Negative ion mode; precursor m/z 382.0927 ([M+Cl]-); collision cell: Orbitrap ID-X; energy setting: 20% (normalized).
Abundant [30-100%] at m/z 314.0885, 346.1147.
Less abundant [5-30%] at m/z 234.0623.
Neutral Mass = 347.1230
Formula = C15H17N5O5
Smiles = N(Cc1ccco1)c1nc2c(c(=O)n(C)c(=O)n2C)n1CC(=O)OC
